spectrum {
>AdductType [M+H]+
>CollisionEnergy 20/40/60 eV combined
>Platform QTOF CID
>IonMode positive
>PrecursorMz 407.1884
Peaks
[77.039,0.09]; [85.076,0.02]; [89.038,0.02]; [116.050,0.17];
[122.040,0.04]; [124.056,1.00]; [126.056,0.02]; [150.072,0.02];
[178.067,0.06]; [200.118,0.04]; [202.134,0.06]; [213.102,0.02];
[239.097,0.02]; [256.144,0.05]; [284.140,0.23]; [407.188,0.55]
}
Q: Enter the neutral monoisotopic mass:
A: 406.1805
Q: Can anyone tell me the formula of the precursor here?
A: C23H24FN4O2+
Q: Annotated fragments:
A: 284.140 C16H18N3O2+, 256.144 C15H18N3O+, 200.118 C12H14N3+, 178.067 C10H9FNO+, 124.056 C7H7FN+, 122.040 C7H5FN+, 116.050 C8H6N+, 77.039 C6H5+
Q: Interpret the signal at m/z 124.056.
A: C7H7FN+
Q: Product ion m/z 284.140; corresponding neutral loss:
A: C7H6FN
Q: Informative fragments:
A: 77.039 = phenyl
Q: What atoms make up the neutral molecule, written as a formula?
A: C23H23FN4O2
Q: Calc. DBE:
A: 14
Q: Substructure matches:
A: amide; lactam; tertiary amine; nitrile; benzene ring; piperazine; aryl fluoride
Q: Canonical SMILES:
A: N#Cc1ccc(CN2CCN(C(=O)C3CC(=O)N(c4ccccc4F)C3)CC2)cc1
